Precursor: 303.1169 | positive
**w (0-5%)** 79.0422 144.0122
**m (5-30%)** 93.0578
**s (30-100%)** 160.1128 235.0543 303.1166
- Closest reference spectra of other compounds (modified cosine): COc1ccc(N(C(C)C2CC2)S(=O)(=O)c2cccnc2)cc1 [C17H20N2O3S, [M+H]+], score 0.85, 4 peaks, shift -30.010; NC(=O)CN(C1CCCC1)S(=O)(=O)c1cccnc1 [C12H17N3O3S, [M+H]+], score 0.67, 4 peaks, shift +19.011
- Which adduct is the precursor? [M+H]+
- Monoisotopic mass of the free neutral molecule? 302.1089
- Give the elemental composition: C16H18N2O2S
- Structural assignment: c1ccc(N(C2CCCC2)S(=O)(=O)c2cccnc2)cc1
- MS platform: Bruker timsTOF Pro 2
- Which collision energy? 20 eV
- Collision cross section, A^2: 172.1
